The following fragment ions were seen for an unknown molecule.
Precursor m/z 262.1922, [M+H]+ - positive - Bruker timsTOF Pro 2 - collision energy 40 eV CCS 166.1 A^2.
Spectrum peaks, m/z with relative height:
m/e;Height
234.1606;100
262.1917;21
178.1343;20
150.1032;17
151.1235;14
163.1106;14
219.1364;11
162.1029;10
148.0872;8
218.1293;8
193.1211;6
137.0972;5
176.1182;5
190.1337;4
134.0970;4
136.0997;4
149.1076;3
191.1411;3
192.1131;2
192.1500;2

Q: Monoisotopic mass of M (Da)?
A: 261.1841
Q: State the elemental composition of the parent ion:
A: C15H24N3O+
Q: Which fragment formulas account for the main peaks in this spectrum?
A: 234.1606 C13H20N3O+; 219.1364 C12H17N3O+; 178.1343 C10H16N3+; 162.1029 C9H12N3+; 150.1032 C8H12N3+
Q: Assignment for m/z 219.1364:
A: C12H17N3O+
Q: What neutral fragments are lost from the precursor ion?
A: C2H4 (ethylene) to 234.1606
Q: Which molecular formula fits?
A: C15H23N3O
Q: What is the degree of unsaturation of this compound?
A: 6
Q: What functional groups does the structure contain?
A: aniline nitrogen; morpholine; pyrimidine
Q: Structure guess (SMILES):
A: CC1CN(c2cc(C(C)C)ncn2)CC2(CCC2)O1
Q: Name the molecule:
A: 6-methyl-8-[6-(propan-2-yl)pyrimidin-4-yl]-5-oxa-8-azaspiro[3.5]nonane
